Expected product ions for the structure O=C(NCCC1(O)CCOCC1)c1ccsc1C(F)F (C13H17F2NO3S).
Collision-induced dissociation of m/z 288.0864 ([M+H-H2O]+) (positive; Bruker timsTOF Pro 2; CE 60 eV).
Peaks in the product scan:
[188.0191, 4] [160.9881, 12][C6H3F2OS+] [140.9829, 8] [138.0006, 3][C6H4NOS+] [132.9962, 13] [132.9918, 100][C5H3F2S+] [112.9883, 8] [91.0563, 24] [81.0693, 9][C6H9+] [77.0398, 23]
CCS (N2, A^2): 164.8
